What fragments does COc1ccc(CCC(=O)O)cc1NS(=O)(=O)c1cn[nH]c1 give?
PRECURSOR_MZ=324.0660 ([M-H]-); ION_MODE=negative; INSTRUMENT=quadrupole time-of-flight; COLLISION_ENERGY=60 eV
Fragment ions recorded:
66.022 631 C3H2N2-
67.030 376 C3H3N2-
79.957 54 O3S-
82.017 838
90.035 40 C6H4N-
93.034 71
116.052 55 C8H6N-
118.030 408 C7H4NO-
118.066 49 C8H8N-
120.045 72 C7H6NO-
129.984 999
130.991 835 C3H3N2O2S-
132.045 59 C8H6NO-
133.053 148 C8H7NO-
146.060 87 C9H8NO-
148.040 107 C8H6NO2-
149.048 91 C8H7NO2-
161.048 53 C9H7NO2-
232.019 64 C10H6N3O2S-
233.026 108
Ion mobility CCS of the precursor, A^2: 163.8
